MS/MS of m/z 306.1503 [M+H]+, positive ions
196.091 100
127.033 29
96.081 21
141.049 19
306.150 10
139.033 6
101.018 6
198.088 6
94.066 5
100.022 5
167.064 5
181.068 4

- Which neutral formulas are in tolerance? C9H22ClF2N5O2 (0.0 ppm), C15H22F3NS (+1.7 ppm), C13H19N7S (+2.5 ppm), C12H20F5NO2 (+5.3 ppm), C10H23N7S2 (-8.6 ppm); 26 CHNOPSFCl formulas within 10 ppm
- Formula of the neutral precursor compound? C13H19N7S
- Substructures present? tertiary amine, piperazine, thiazole
- Best-matching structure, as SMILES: CC1CN(Cc2nnnn2C2CC2)CCN1c1nccs1
- Instrument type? Bruker timsTOF Pro 2
- CE: 20/40/60 eV combined
- Collision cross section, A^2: 166.8
